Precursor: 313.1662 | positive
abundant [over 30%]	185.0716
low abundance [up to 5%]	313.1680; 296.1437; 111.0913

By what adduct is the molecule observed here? [M+H]+
Neutral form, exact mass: 312.1586
Possible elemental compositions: C17H20N4O2 (+1.0 ppm), C15H25N2O3P (-4.3 ppm), C9H25ClN8S (-7.1 ppm); 31 CHNOPSFCl formulas within 10 ppm
Neutral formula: C17H20N4O2
MS2 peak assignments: 296.1437 C17H18N3O2+, 185.0716 C11H9N2O+
Characteristic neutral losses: H3N (ammonia) to 296.1437
Ring/double-bond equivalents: 10
Notes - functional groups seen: amide, benzene ring, pyrazole
SMILES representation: Cc1ccccc1-n1cc(C(=O)NC2CCC(C(N)=O)C2)cn1
Compound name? rac-N-[(1R,3S)-3-carbamoylcyclopentyl]-1-(2-methylphenyl)-1H-pyrazole-4-carboxamide
MS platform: Bruker timsTOF Pro 2
Energy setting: 20 eV
Collision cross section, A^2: 180.6
